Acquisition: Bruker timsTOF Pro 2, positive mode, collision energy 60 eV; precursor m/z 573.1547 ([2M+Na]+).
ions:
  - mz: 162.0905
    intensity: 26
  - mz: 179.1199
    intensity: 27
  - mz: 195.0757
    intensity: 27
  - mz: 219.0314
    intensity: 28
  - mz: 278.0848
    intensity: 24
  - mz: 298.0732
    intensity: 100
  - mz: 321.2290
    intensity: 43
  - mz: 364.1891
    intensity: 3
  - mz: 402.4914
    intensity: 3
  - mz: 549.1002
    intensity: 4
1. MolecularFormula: C14H14ClN3O
2. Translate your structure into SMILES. NC1CCN(C(=O)c2ccc3ccc(Cl)cc3n2)C1
3. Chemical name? (3R)-1-(7-chloroquinoline-2-carbonyl)pyrrolidin-3-amine
